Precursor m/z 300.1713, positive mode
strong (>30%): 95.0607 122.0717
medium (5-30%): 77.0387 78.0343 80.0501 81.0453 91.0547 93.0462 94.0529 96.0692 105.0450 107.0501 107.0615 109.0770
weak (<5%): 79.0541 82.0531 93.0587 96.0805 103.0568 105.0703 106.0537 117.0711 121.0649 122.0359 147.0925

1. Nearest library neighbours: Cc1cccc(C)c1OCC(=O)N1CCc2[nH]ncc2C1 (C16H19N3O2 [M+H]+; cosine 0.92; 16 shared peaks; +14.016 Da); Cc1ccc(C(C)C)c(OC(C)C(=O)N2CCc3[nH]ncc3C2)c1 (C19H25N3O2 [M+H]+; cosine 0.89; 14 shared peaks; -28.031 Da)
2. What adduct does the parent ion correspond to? [M+H]+
3. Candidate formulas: C11H27Cl2N5 (-1.1 ppm), C17H21N3O2 (+2.2 ppm), C12H27FNO4P (-7.2 ppm); 22 CHNOPSFCl formulas within 10 ppm
4. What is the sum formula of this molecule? C17H21N3O2
5. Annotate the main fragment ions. 122.0717 C6H8N3+; 105.0450 C6H5N2+; 96.0692 C5H8N2+; 95.0607 C5H7N2+; 80.0501 C5H6N+
6. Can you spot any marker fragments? 91.0547 = benzyl/tropylium
7. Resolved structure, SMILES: CC(C)c1ccc(OCC(=O)N2CCc3[nH]ncc3C2)cc1
8. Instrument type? Bruker timsTOF Pro 2
9. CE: 60 eV
10. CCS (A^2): 170.5
